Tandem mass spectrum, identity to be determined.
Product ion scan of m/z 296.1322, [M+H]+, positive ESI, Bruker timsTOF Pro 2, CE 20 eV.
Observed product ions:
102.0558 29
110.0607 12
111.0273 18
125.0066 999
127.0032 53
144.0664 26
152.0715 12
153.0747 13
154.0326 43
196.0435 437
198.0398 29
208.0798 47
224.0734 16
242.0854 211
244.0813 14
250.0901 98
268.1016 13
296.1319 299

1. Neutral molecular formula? C15H21NO3S
2. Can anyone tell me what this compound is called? ethyl 3-[N-(cyclopropylmethyl)-1-(5-methylthiophen-2-yl)formamido]propanoate
3. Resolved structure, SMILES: N(CCC(=O)OCC)(CC1CC1)C(=O)c1ccc(C)s1
